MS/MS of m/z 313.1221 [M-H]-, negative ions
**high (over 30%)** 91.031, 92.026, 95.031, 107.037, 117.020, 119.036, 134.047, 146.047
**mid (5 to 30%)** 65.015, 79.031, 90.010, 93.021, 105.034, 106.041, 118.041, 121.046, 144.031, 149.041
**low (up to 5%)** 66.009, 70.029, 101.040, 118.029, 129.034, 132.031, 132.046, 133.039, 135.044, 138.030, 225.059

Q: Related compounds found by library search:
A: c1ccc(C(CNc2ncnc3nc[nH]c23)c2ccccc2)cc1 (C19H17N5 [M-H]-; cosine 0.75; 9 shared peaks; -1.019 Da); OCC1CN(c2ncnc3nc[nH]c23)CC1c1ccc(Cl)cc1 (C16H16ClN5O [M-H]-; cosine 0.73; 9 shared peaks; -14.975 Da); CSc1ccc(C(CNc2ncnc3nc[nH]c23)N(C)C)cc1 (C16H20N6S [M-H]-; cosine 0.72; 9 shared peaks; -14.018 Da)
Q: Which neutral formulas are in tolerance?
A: C15H15FN6O (+0.8 ppm), C13H20FN4O2P (-4.5 ppm), C19H19FO3 (-7.8 ppm), C13H27ClO4S (-7.9 ppm); 46 CHNOPSFCl formulas within 10 ppm
Q: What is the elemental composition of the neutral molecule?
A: C15H15FN6O
Q: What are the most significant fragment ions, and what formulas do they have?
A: 146.047 C6H4N5-, 134.047 C5H4N5-, 117.020 C5HN4-
Q: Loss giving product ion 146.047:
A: C9H10FNO
Q: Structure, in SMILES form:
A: NC(=O)C(CNc1ncnc2[nH]ncc12)Cc1ccc(F)cc1
Q: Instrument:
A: Bruker timsTOF Pro 2
Q: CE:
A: 60 eV
Q: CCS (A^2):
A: 172.2
